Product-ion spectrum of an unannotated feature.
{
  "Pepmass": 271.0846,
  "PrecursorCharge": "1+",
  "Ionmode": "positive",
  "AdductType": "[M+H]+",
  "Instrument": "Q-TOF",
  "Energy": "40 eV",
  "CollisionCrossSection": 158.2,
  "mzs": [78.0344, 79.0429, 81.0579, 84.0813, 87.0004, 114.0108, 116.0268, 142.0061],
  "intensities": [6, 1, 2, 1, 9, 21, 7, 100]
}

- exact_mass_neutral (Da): 270.0771
- Precursor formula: C12H16ClN2O3+
- Which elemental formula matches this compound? C12H15ClN2O3
- What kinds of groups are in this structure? carboxylic acid, amide, aryl chloride
- Identified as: 2-[(4-chloro-1-methyl-1H-pyrrol-2-yl)formamido]-2-cyclopropylpropanoic acid
- Translate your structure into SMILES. Cn1cc(Cl)cc1C(=O)NC(C)(C(=O)O)C1CC1
